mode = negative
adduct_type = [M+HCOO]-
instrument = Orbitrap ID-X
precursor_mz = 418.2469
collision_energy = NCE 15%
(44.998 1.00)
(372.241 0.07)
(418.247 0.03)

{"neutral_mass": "373.2478", "formula": "C20H31N5O2", "fragments": "372.241 C20H30N5O2-", "smiles": "CC1CCN(C(=O)N2CC(CNC(=O)C3CC3)C(c3cncn3C)C2)CC1"}
